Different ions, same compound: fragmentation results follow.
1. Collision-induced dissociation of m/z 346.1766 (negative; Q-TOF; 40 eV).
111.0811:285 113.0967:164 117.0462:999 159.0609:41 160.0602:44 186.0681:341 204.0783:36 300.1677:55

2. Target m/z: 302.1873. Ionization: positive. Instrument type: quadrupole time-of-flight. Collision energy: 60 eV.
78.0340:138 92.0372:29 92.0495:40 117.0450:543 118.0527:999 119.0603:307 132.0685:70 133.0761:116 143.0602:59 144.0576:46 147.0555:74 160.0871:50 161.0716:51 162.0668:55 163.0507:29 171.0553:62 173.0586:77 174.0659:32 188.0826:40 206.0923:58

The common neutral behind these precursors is 301.1784 from 346.1766 as [M+HCOO]-; 301.1800 from 302.1873 as [M+H]+.
Question: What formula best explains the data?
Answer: C17H23N3O2
Question: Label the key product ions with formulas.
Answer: from the [M+H]+ precursor, 171.0553 C10H7N2O+; 147.0555 C8H7N2O+; 119.0603 C7H7N2+; 118.0527 C7H6N2+; 117.0450 C7H5N2+
Question: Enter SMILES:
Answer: O=C(NCCOC1CCCCCC1)c1ccc2nccn2c1
